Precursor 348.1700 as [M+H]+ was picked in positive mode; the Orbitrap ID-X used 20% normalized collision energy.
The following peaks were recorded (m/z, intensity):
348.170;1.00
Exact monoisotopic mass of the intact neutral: 347.1634
Formula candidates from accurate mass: C12H27ClFN3O5 (+1.1 ppm), C21H21N3O2 (-1.9 ppm), C14H26N3O5P (+4.9 ppm); 23 CHNOPSFCl formulas within 5 ppm
Determine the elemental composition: C21H21N3O2
